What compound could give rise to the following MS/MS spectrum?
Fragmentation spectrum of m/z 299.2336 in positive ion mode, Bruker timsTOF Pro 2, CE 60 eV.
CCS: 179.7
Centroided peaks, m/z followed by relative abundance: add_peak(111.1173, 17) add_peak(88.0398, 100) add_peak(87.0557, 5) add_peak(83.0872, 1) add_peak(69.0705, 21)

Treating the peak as [M+H]+ leaves a neutral of 299.2336 - 1.0073 = 298.2263 Da.
How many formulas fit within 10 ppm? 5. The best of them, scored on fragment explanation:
C16H30N2O3 +2.3 ppm, 100%
C14H27FN6 -6.0 ppm, 30%
C16H30F4 -6.8 ppm, 0%
C9H27FN8O2 +7.5 ppm, 0%
C11H28F2N6O -9.9 ppm, 0%
Result: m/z 88.0398 explained (C3H6NO2+, C16H30N2O3); not explained (C14H27FN6).
C16H30N2O3 was retained as the molecular formula: +2.3 ppm, RDBE 3, best fragment agreement.
How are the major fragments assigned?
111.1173 C8H15+, loss of C8H16N2O3
88.0398 C3H6NO2+, loss of C13H25NO
87.0557 C3H7N2O+, loss of C13H24O2
69.0705 C5H9+, loss of C11H22N2O3
Here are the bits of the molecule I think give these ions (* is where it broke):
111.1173 *C1CCCC(C)C1C
88.0398 *CN(*)CC(=O)O
Taken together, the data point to CCC(C)N(CC(=O)O)CC(=O)NC1CCCC(C)C1C (C16H30N2O3).
